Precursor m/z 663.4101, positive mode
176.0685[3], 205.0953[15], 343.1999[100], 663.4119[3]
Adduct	[2M+Na]+
Formula	C18H28N2O3
Name	1-(2-{1-cyclopropyl-7-oxa-2-azaspiro[3.5]nonan-2-yl}-2-oxoethyl)azepan-2-one
Smiles	O=C1CCCCCN1CC(=O)N1CC2(CCOCC2)C1C1CC1
Instrument	Bruker timsTOF Pro 2
Collision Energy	stepped 20/40/60 eV
Ccs	265.3
